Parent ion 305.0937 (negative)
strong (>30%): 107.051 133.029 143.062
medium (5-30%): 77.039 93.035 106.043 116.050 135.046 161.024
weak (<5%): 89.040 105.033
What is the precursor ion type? [M-H]-
Candidate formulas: C18H14N2O3 (+1.7 ppm), C15H18ClF3O (+3.8 ppm), C16H11FN6 (-6.4 ppm); 52 CHNOPSFCl formulas within 10 ppm
Q: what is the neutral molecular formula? C18H14N2O3
Assigned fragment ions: 143.062 C9H7N2-, 133.029 C8H5O2-, 107.051 C7H7O-
What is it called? 2-(1,3-dioxaindan-5-yl)-N-(quinolin-3-yl)acetamide
Any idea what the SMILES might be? O=C(Cc1ccc2c(c1)OCO2)Nc1cnc2ccccc2c1
Which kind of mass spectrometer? Bruker timsTOF Pro 2
Collision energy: 40 eV
Collision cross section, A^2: 188.7
